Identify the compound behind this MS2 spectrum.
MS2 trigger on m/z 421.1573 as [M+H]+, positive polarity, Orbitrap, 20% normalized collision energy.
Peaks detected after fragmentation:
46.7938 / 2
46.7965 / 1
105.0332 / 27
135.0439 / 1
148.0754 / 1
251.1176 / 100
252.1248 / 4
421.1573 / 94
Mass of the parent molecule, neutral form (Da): 420.1508. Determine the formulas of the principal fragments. 252.1248 C16H16N2O+; 251.1176 C16H15N2O+; 105.0332 C7H5O+. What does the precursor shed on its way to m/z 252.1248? C8H9O2S. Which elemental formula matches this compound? C24H24N2O3S. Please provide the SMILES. Cc1ccc(C)c(S(=O)(=O)Nc2ccc3c(c2)CCCN3C(=O)c2ccccc2)c1.
